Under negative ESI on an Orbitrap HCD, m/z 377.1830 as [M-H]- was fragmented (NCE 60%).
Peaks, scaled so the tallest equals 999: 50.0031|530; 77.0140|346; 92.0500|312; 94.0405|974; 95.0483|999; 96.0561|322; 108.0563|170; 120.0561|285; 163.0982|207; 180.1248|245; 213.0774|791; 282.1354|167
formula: C19H22N8O
fragments: 213.0774 C11H9N4O-, 95.0483 C4H5N3-, 94.0405 C4H4N3-
name: 6-{4-[(5-methyl-1H-1,2,4-triazol-3-yl)methyl]piperazin-1-yl}-N-phenylpyridazine-3-carboxamide
smiles: Cc1nc(CN2CCN(c3ccc(C(=O)Nc4ccccc4)nn3)CC2)n[nH]1
